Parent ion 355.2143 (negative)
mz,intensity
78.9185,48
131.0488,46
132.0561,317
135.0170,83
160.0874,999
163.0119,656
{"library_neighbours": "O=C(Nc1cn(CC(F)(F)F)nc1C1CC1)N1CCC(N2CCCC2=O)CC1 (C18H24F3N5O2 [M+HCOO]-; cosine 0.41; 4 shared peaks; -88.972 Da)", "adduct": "[M-H]-", "formula": "C20H28N4O2", "precursor_ion": "C20H27N4O2-", "fragments": "160.0874 C9H10N3-, 132.0561 C7H6N3-, 131.0488 C7H5N3-", "instrument": "Orbitrap ID-X", "collision_energy": "NCE 45"}
